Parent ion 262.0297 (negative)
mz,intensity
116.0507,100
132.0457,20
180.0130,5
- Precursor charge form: [M-H]-
- Formula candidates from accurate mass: C11H7ClFN5 (-1.6 ppm), C5H15Cl2N5OS (-1.7 ppm), C11H9N3O3S (+2.0 ppm), C8H8ClF2N5O (-6.0 ppm), C11H9F4NS (-8.4 ppm); 36 CHNOPSFCl formulas within 10 ppm
- So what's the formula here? C11H9N3O3S
- Which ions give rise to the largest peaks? 180.0130 C8H6NO2S-, 116.0507 C8H6N-
- Rings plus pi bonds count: 9
- Canonical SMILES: Cc1cc(C#N)ccc1S(=O)(=O)Nc1ccon1
- MS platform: Bruker timsTOF Pro 2
- CE: 40 eV
- Collision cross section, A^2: 151.7
